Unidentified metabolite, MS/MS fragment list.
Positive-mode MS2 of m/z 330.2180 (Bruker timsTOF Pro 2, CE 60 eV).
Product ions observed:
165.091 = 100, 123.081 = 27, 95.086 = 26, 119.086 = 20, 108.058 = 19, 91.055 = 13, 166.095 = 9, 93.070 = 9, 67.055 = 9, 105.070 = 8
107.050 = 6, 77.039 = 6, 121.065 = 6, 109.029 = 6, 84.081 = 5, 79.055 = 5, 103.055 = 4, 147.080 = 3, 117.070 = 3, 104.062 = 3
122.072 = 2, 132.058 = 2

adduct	[M+H]+
formula	C19H27N3O2
smiles	Cc1cnn(C2CCCN(C(=O)c3cc(C(C)(C)C)oc3C)C2)c1
